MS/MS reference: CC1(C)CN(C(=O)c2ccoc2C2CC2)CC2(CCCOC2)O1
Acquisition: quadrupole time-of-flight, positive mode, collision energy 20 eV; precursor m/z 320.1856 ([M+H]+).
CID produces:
peak_mz:320.187, height:999
peak_mz:302.175, height:249
peak_mz:168.139, height:120
peak_mz:142.087, height:74
peak_mz:135.045, height:675
peak_mz:107.050, height:64
peak_mz:97.065, height:309
peak_mz:84.081, height:87
